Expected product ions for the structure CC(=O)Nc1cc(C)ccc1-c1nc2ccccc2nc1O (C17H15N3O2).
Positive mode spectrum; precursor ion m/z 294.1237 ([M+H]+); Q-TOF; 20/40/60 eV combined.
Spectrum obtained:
106.0656:5% [C7H8N+]  131.0610:3% [C8H7N2+]  132.0681:3%  134.0609:5% [C8H8NO+]  208.0887:2% [C13H10N3+]  209.0954:7%  219.0801:7%  224.1191:27% [C14H14N3+]  233.0952:3%  234.1036:24% [C15H12N3+]  235.0962:8%  252.1144:100% [C15H14N3O+]  276.1144:3% [C17H14N3O+]  294.1246:3% [C17H16N3O2+]
